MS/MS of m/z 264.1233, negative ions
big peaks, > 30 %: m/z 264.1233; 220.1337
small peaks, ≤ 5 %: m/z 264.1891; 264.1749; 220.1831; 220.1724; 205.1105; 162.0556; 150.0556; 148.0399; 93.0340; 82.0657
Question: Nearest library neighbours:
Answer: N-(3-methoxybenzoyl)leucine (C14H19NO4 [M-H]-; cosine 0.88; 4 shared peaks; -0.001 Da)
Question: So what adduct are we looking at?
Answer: [M-H]-
Question: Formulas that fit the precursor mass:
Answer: C8H20N5O3P (+0.8 ppm), C7H16FN7O3 (+2.7 ppm), C14H19NO4 (-3.1 ppm); 6 CHNOPSFCl formulas within 5 ppm
Question: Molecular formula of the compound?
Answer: C14H19NO4
Question: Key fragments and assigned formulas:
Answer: 220.1337 C13H18NO2-
Question: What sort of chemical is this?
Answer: Organic acids and derivatives > Carboxylic acids and derivatives > Amino acids, peptides, and analogues
Question: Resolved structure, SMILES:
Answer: COc1ccc(C(=O)NC(CC(C)C)C(=O)O)cc1
Question: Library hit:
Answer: (2R)-2-[(4-methoxyphenyl)formamido]-4-methylpentanoic acid
Question: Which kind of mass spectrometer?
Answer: Orbitrap ID-X
Question: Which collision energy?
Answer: NCE 20%
